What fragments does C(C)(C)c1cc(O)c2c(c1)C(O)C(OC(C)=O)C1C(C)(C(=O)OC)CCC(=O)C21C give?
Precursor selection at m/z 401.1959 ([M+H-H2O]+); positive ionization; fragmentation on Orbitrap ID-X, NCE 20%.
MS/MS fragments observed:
strong (>30%): 253.159 [C18H21O+] 281.154 [C19H21O2+] 341.175 [C21H25O4+]
medium (5-30%): 309.149 [C20H21O3+] 313.180 [C20H25O3+] 323.165 [C21H23O3+]
weak (<5%): 165.055 [C9H9O3+] 211.112 [C15H15O+] 239.108 253.124 [C17H17O2+] 299.164 [C19H23O3+] 327.161 [C20H23O4+]
